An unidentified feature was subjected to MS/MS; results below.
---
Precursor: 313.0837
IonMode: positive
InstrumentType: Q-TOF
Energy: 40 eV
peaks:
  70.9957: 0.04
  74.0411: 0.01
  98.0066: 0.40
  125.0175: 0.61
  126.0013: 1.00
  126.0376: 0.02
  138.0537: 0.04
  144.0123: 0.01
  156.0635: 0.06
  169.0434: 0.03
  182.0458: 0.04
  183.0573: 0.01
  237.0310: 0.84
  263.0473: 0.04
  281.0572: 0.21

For [M+H]+ the neutral molecule weighs 313.0837 - 1.0073 = 312.0764.
66 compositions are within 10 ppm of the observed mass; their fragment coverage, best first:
C8H17ClN6O3S -2.3 ppm, 100%
C11H15F3N2O3S +2.8 ppm, 100%
C11H18F2N2O2S2 -4.3 ppm, 100%
C9H12N8O3S +3.6 ppm, 98%
Fragment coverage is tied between C11H15F3N2O3S and C8H17ClN6O3S; the assignment is C11H15F3N2O3S (+2.8 ppm, RDBE 4).
Peak-by-peak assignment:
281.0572 C10H12F3N2O2S+, loss of methanol (CH4O)
263.0473 C10H10F3N2OS+, loss of CH6O2
237.0310 C8H8F3N2OS+, loss of C3H8O2
156.0635 C5H9F3NO+, loss of C6H7NO2S
126.0013 C5H4NOS+, loss of C6H12F3NO2
Substructures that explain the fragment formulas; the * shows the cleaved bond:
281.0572 *CCN(CC(O)C(F)(F)F)C(=O)c1cc(C)sn1
263.0473 *CCN(CC(*)C(F)(F)F)C(=O)c1cc(C)sn1
237.0310 *C(CN(*)C(=O)c1cc(C)sn1)C(F)(F)F
156.0635 *CCN(*)CC(O)C(F)(F)F
Hit: N-(2-methoxyethyl)-5-methyl-N-(3,3,3-trifluoro-2-hydroxypropyl)-1,2-thiazole-3-carboxamide, C11H15F3N2O3S, COCCN(CC(O)C(F)(F)F)C(=O)c1cc(C)sn1
The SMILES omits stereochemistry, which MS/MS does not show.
